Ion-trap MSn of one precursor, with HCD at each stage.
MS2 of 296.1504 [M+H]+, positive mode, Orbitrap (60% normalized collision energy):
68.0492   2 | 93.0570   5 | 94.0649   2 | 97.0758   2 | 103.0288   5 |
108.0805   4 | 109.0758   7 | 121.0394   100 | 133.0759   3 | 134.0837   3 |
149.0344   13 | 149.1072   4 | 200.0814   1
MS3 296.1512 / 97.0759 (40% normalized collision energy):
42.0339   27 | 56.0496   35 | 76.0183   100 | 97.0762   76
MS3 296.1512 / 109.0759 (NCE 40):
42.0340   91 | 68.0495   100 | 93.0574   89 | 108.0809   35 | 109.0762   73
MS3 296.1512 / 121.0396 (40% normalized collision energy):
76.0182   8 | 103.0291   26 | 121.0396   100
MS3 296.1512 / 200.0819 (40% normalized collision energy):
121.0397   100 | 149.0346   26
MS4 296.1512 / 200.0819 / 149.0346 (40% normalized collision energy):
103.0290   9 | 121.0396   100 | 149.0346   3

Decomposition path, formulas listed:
C16H18N5O+, minus C11H9N3O gives C5H9N2+
C16H18N5O+, minus C10H9N3O gives C6H9N2+
C16H18N5O+, minus C10H13N3 gives C6H5N2O+
C16H18N5O+, minus C5H8N2 gives C11H10N3O+
1. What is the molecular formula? C16H17N5O
2. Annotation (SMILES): Cc1n[nH]c(C)c1C1CCCN1C(=O)c1ccc(C#N)cn1
